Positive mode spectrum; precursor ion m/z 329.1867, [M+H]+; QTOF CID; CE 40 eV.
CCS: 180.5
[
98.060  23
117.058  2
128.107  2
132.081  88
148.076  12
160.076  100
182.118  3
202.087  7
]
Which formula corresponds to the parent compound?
C19H24N2O3
Ion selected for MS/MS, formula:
C19H25N2O3+
Which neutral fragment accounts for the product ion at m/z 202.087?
C7H13NO
In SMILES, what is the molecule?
O=C1CCc2ccccc2N1CCC(=O)N1CCOCC1C1CC1
Compound:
1-[3-(3-cyclopropylmorpholin-4-yl)-3-oxopropyl]-1,2,3,4-tetrahydroquinolin-2-one
